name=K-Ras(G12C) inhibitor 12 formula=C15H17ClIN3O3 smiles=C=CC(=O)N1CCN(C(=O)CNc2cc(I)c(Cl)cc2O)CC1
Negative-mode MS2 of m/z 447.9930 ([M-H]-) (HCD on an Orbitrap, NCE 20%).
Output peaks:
447.991 999 C15H16ClIN3O3-
307.897 685 C8H4ClINO2-
126.905 493 I-
179.985 244 C8H3ClNO2-
279.902 93 C7H4ClINO-
266.895 40 C6H3ClINO-
